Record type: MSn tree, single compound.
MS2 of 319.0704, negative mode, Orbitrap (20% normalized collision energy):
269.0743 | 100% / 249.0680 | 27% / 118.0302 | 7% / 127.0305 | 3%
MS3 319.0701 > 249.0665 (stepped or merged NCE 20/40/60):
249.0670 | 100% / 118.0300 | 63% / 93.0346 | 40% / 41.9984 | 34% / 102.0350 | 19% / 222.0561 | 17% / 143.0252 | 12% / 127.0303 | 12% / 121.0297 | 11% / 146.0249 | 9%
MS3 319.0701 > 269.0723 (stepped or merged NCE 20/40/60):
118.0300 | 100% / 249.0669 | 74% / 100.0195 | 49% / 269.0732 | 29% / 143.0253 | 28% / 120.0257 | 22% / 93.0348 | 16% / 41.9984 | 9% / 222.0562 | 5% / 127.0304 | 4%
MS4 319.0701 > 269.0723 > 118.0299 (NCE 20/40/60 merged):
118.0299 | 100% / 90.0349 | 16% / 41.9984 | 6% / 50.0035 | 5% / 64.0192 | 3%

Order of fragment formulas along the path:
C16H10F3N2O2- -(CHF3)-> C15H9N2O2-
C16H10F3N2O2- -(CF2)-> C15H10FN2O2- -(C8H6FNO)-> C7H4NO-
ADDUCT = [M-H]-
FORMULA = C16H11F3N2O2
SMILES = N#Cc1ccc(CNC(=O)c2ccccc2OC(F)F)c(F)c1
NAME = N-[(4-cyano-2-fluorophenyl)methyl]-2-(difluoromethoxy)benzamide
